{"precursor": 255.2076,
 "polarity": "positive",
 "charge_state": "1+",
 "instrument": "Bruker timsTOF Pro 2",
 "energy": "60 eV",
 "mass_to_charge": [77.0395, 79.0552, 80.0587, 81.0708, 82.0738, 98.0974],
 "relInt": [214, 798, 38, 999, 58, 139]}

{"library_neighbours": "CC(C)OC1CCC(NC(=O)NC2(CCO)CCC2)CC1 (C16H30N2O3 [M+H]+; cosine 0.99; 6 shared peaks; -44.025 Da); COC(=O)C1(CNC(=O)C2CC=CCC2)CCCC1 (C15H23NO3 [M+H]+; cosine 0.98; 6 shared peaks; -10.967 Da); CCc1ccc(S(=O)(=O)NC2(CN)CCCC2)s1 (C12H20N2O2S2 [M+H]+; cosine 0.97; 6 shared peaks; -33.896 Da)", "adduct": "[M+H]+", "formula": "C14H26N2O2", "fragments": "81.0708 C6H9+; 79.0552 C6H7+; 77.0395 C6H5+", "groups": "alcohol; urea", "smiles": "CC1CCC(NC(=O)NCC2CCCC2O)CC1", "name": "3-[(2-hydroxycyclopentyl)methyl]-1-(4-methylcyclohexyl)urea"}
